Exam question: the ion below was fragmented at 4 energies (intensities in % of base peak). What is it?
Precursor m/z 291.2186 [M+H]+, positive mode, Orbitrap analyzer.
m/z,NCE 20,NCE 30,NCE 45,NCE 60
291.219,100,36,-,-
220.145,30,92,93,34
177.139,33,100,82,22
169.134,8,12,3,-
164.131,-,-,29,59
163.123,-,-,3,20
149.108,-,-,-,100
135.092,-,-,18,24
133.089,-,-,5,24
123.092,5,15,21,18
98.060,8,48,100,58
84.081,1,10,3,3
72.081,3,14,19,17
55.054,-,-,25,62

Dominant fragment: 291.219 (C16H27N4O+) at low energy, 149.108 (C9H13N2+) at high energy.
{"fragments": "220.145 C12H18N3O+, 177.139 C11H17N2+, 169.134 C9H17N2O+, 164.131 C10H16N2+, 163.123 C10H15N2+, 149.108 C9H13N2+, 135.092 C8H11N2+, 133.089 C9H11N+", "formula": "C16H26N4O", "smiles": "CN(C)c1ccc(C(C)(C)CNC(=O)N2CCCC2)cn1"}
